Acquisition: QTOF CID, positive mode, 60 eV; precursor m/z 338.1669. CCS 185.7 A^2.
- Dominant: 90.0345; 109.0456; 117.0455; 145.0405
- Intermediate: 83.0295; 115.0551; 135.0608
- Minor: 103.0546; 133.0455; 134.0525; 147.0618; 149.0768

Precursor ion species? [M+H]+. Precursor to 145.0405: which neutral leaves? C12H16FN. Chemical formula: C20H20FN3O. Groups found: amide; benzene ring; piperidine; pyrazole; aryl fluoride. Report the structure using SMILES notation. C(c1cccc(F)c1)C1CCN(C(=O)c2cccc3[nH]ncc23)CC1.
